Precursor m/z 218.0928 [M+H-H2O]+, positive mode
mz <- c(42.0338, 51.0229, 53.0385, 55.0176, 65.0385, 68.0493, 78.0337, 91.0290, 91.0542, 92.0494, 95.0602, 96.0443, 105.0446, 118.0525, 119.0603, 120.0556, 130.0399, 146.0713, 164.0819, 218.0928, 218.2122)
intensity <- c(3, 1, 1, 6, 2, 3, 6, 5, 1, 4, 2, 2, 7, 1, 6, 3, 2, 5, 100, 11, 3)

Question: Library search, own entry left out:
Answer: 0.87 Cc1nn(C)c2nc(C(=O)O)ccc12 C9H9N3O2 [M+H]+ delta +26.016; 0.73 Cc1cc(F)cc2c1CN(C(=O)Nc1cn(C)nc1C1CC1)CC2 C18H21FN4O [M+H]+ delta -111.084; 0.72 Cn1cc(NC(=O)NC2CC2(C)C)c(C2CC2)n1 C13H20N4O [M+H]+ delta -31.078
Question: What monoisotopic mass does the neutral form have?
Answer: 235.0957
Question: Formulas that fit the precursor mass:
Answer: C11H13N3O3 (+1.7 ppm), C9H15F2N3S (+2.6 ppm), C8H14FN3O4 (-3.2 ppm)
Question: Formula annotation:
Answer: C11H13N3O3
Question: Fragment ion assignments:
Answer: 164.0819 C8H10N3O+; 146.0713 C8H8N3+; 55.0176 C3H3O+
Question: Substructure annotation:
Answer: carboxylic acid; pyridine; pyrazole
Question: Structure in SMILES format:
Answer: Cc1cc(=O)n(CCC(=O)O)c2nn(C)cc12
Question: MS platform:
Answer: Orbitrap ID-X, MSn scans merged into one pseudo-MS2
Question: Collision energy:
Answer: stepped or merged NCE 20/30/40/60
